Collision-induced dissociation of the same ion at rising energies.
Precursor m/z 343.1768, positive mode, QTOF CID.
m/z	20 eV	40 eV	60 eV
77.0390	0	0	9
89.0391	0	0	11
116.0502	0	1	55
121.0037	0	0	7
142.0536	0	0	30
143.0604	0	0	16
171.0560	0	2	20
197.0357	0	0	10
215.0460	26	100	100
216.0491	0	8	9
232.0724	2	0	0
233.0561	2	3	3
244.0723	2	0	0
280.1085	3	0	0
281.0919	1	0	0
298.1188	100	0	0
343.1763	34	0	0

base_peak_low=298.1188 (C16H16N3O3+); base_peak_high=215.0460 (C11H7N2O3+)
Adduct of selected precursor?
[M+H]+
What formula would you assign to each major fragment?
298.1188 C16H16N3O3+, 215.0460 C11H7N2O3+, 197.0357 C11H5N2O2+, 171.0560 C10H7N2O+, 143.0604 C9H7N2+, 142.0536 C9H6N2+
Give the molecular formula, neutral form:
C18H22N4O3
SMILES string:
CN(C)C(CNC(=O)c1cc(C(=O)O)n(-c2ccccc2)n1)C1CC1
